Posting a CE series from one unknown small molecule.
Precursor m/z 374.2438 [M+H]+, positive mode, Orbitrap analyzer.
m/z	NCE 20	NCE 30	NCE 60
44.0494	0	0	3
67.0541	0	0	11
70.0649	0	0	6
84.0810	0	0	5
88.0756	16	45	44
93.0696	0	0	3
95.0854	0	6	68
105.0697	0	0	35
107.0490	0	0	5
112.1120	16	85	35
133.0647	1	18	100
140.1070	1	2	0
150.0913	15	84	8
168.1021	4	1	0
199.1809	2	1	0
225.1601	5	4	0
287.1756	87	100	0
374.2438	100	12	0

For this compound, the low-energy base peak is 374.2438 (C21H32N3O3+) and the high-energy base peak is 133.0647 (C9H9O+).
{"fragments": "287.1756 C17H23N2O2+; 150.0913 C9H12NO+; 133.0647 C9H9O+; 112.1120 C7H14N+; 105.0697 C8H9+; 95.0854 C7H11+; 88.0756 C4H10NO+; 67.0541 C5H7+", "formula": "C21H31N3O3", "smiles": "O=C(NCC1(N2CCOCC2)CCCCC1)NC1COc2ccccc2C1"}
